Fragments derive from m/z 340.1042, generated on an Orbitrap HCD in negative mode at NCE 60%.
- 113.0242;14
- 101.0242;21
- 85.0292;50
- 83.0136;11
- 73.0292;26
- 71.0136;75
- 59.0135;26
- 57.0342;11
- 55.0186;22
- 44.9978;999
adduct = [M+HCOO]-
candidate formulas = C14H17NO6 (+1.4 ppm), C11H18FNO7 (-2.5 ppm), C7H14F5N5O2 (-2.6 ppm), C8H18F4N3O2P (-4.3 ppm); 15 CHNOPSFCl formulas within 5 ppm
formula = C14H17NO6
fragments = 85.0292 C4H5O2-; 71.0136 C3H3O2-; 44.9978 CHO2-
class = Organooxygen compounds / Carbohydrates and carbohydrate conjugates
smiles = N#CC(OC1OC(CO)C(O)C(O)C1O)c1ccccc1
name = Prulaurasin
reported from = Passiflora edulis, Sambucus nigra, Perilla frutescens and 54 more
